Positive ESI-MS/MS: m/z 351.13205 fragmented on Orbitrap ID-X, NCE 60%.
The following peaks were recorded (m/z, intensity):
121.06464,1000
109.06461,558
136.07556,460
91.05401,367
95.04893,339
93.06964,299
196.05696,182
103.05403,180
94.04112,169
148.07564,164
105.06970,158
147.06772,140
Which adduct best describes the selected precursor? [M+H]+
Formula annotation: C18H17F3N2O2
Deduced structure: COc1cccc(C=NN(C(=O)C(F)(F)F)c2ccc(C)cc2C)c1
